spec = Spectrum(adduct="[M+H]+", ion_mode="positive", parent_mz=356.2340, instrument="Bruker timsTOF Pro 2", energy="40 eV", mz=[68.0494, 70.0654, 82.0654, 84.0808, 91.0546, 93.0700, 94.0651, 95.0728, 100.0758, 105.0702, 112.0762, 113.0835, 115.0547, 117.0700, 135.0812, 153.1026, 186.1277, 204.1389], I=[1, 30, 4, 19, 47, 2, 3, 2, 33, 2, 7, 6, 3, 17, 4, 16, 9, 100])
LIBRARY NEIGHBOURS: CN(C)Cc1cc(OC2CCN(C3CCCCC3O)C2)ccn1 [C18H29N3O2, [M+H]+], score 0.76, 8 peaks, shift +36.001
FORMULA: C21H29N3O2
DIAGNOSTIC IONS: 91.0546 = benzyl/tropylium, 70.0654 = pyrrolinium (proline/pyrrolidine immonium)
NAME: 1-[3-({2-[(dimethylamino)methyl]pyridin-4-yl}oxy)pyrrolidin-1-yl]-3-phenylpropan-2-ol
SMILES: CN(C)Cc1cc(OC2CCN(CC(O)Cc3ccccc3)C2)ccn1
